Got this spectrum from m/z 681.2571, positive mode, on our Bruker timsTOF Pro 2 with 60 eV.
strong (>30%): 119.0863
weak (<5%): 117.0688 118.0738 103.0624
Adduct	[2M+H]+
Formula	C19H20N2O2S
Smiles	COc1ccc(Cc2nnc(SCc3cc(C)ccc3C)o2)cc1
